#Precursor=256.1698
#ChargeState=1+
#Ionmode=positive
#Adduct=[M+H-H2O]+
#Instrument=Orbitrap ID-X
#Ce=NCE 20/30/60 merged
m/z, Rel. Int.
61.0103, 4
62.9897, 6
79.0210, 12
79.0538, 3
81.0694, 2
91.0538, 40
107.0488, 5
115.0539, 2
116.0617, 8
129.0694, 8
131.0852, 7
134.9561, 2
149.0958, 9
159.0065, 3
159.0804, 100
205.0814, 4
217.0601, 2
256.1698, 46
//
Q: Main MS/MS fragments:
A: 159.0804 C11H11O+; 131.0852 C10H11+; 129.0694 C10H9+; 116.0617 C9H8+; 107.0488 C7H7O+; 91.0538 C7H7+; 79.0538 C6H7+
Q: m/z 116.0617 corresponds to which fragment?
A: C9H8+
Q: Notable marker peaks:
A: 91.0538 = benzyl/tropylium
Q: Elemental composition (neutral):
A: C17H23NO2
Q: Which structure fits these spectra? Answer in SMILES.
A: CC1(O)CCCN(C(=O)c2ccc3c(c2)CCCC3)C1
